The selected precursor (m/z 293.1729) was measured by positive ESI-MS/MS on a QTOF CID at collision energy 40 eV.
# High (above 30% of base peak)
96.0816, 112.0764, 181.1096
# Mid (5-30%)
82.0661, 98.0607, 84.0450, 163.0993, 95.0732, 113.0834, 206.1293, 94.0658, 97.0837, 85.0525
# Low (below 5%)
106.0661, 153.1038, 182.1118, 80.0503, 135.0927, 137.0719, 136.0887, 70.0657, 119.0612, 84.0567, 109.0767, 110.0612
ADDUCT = [M+H]+
FORMULA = C13H20N6O2
SMILES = CCCc1nc(CN2CCC(O)(Cn3ccnn3)C2)no1
